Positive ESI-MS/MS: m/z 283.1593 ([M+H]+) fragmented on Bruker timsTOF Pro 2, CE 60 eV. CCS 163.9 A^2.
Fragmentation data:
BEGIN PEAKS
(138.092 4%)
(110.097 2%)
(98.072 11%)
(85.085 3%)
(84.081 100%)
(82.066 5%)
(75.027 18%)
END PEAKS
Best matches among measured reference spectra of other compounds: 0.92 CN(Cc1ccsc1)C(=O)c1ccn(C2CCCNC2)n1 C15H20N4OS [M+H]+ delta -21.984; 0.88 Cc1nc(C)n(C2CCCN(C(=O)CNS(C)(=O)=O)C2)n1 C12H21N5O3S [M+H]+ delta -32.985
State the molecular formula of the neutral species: C13H22N4OS
Substructure-indicative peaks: 84.081 = tetrahydropyridinium (piperidine type)
Name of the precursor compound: 1-[3-(3,5-dimethyl-1H-1,2,4-triazol-1-yl)piperidin-1-yl]-2-(methylsulfanyl)propan-1-one
Canonical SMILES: CSC(C)C(=O)N1CCCC(n2nc(C)nc2C)C1
